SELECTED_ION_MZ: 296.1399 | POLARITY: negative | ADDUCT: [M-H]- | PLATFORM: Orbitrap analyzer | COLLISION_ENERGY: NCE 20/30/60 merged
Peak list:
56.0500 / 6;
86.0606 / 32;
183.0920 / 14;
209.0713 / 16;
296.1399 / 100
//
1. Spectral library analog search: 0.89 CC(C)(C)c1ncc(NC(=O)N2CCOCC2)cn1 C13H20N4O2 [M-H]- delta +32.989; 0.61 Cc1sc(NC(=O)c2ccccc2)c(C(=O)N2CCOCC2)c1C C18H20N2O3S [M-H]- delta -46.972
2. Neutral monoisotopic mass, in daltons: 297.1477
3. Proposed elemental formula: C17H19N3O2
4. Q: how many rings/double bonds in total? 10
5. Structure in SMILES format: N1(C(=O)Nc2cc(-c3cccnc3)ccc2C)CCOCC1
